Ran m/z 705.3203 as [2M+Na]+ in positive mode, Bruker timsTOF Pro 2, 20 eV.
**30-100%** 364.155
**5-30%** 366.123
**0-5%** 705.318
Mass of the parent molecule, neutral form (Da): 341.1652. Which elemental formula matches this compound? C18H20FN5O. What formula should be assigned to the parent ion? C36H40F2N10NaO2+. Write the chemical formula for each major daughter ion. 364.155 C18H20FN5NaO+.
